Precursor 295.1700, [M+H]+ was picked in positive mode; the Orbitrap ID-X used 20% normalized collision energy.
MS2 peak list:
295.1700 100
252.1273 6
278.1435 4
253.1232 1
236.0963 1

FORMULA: C13H22N6S
FRAGMENTS: 278.1435 C13H20N5S+, 252.1273 C11H18N5S+
NEUTRAL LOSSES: H3N (ammonia) to 278.1435
RDBE: 6
SMILES: CCCNc1nc(SCCC)nc2c1cnn2CCN
